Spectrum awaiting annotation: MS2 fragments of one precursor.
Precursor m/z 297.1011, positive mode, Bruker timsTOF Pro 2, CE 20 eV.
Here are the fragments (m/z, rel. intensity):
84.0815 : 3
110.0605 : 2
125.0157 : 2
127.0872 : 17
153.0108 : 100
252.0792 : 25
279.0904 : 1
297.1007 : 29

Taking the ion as [M+H]+, the neutral mass is 297.1011 - 1.0073 = 296.0938 Da.
The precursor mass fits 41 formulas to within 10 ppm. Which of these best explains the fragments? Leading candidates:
C9H14F2N4O5 +2.0 ppm, 100%
C14H17ClN2O3 +3.6 ppm, 100%
C13H17N2O4P +4.2 ppm, 100%
Tie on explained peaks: C14H17ClN2O3 vs C9H14F2N4O5. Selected C14H17ClN2O3 at +3.6 ppm, RDBE 7.
Formulas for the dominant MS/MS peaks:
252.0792 C13H15ClNO2+, loss of formamide (or NH3 + CO) (CH3NO)
153.0108 C8H6ClO+, loss of C6H12N2O2
127.0872 C6H11N2O+, loss of C8H7ClO2
Annotation: Cc1cc(C(=O)N2CCCC(O)(C(N)=O)C2)ccc1Cl, C14H17ClN2O3
